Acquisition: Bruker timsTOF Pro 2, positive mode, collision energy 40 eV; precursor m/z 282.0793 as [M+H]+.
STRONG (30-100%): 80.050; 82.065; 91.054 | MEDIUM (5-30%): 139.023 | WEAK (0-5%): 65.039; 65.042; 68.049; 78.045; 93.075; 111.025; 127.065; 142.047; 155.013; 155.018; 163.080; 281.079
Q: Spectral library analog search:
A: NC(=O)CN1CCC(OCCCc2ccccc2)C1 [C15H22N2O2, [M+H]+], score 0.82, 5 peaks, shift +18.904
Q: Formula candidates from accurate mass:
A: C13H15NO4S (-0.6 ppm), C14H16FNS2 (+4.3 ppm), C9H14F2N3O3P (-7.3 ppm), C10H17Cl2N3O2 (+8.0 ppm), C9H15NO9 (-9.5 ppm); 31 CHNOPSFCl formulas within 10 ppm
Q: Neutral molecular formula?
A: C13H15NO4S
Q: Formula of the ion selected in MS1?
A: C13H16NO4S+
Q: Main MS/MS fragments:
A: 91.054 C7H7+; 82.065 C5H8N+; 80.050 C5H6N+
Q: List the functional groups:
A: carboxylic acid, sulfonamide, benzene ring, alkyne
Q: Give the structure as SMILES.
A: C#CCCC(NS(=O)(=O)c1ccc(C)cc1)C(=O)O
